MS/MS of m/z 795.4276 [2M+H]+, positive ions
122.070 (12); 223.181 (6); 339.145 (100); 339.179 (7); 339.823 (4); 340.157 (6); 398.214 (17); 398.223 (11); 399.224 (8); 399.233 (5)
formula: C21H27N5O3
precursor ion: C42H55N10O6+
fragments: 339.145 C18H19N4O3+, 122.070 C6H8N3+
smiles: O(C)c1cccc(CN(CCN(C)C)C(=O)c2cnc3c(cnn3C)c2OC)c1
instrument: Bruker timsTOF Pro 2
collision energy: 40 eV
ccs: 273.0
